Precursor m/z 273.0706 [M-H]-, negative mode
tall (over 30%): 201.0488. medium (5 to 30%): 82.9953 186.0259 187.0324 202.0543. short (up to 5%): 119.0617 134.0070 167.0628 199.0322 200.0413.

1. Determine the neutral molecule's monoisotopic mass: 274.0776
2. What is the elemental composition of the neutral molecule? C14H14N2O2S
3. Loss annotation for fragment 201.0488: C3H4O2
4. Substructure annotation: carboxylic acid, thiophene, pyrimidine
5. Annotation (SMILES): CC(C)c1nc(C=Cc2cccs2)ncc1C(=O)O
6. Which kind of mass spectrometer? Bruker timsTOF Pro 2
7. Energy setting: 40 eV
8. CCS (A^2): 172.3
